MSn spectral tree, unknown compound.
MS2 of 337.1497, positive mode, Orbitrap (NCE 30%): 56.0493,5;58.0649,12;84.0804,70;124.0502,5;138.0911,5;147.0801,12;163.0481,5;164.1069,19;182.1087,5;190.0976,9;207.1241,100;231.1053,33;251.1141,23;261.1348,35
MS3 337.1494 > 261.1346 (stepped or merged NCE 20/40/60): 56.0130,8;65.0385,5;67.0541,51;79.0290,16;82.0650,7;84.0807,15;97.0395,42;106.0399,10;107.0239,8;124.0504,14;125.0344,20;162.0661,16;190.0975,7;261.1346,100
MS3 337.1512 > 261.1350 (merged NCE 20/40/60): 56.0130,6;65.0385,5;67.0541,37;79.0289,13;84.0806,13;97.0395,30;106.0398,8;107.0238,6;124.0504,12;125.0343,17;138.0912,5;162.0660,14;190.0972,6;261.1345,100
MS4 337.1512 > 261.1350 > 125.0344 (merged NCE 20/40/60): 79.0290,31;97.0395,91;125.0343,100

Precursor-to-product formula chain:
C15H21N4O5+ -(C2H4O3)-> C13H17N4O2+ -(C8H12N2)-> C5H5N2O2+
Anyone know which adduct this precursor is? [M+H]+
Predicted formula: C15H20N4O5
What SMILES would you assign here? C1(NC(=O)c2cnc(C(=O)O)cn2)CCN(C(=O)CCOC)CC1
